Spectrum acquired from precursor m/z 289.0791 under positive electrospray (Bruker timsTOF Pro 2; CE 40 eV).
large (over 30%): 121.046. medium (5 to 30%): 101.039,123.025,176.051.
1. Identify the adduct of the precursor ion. [M+H]+
2. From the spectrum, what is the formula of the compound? C15H10F2N2O2
3. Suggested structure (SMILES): O=c1ccc(F)cn1Cc1ncc(-c2ccccc2F)o1
